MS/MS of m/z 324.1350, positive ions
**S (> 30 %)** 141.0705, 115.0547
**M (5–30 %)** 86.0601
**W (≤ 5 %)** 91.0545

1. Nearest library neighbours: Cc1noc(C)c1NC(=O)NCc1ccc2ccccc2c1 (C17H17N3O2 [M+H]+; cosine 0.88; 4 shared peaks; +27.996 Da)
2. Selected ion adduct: [M+H]+
3. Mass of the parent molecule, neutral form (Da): 323.1270
4. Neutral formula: C18H17N3O3
5. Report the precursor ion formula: C18H18N3O3+
6. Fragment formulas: 141.0705 C11H9+; 86.0601 C4H8NO+
7. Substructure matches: amide; benzene ring; morpholine
8. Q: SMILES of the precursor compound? O=C(Cc1ccc2ccccc2c1)N1CCOCC1c1ncon1
9. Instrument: Bruker timsTOF Pro 2
10. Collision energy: 60 eV
11. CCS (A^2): 176.2
